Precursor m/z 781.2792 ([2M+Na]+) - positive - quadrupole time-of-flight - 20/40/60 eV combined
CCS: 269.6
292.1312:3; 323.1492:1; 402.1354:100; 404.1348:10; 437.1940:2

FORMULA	C19H25NO5S
PRECURSOR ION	C38H50N2NaO10S2+
SMILES	o1c(C(=O)NC2CCCCCC2OC)c(CS(C)(=O)=O)c2ccccc12
NAME	3-(methanesulfonylmethyl)-N-(2-methoxycycloheptyl)-1-benzofuran-2-carboxamide
